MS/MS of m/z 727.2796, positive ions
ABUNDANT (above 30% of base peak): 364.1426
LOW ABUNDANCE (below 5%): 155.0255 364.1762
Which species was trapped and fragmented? [2M+H]+. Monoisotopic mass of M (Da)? 363.1350. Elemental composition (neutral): C18H22ClN3O3. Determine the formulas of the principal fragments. 364.1426 C18H23ClN3O3+. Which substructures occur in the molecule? amide, methoxy, benzene ring, pyrazole, aryl chloride. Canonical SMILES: COc1cccc(Cl)c1CNC(=O)c1nn(C)c2c1CC(C)OC2C. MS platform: Bruker timsTOF Pro 2. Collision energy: 20 eV. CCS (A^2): 263.7.
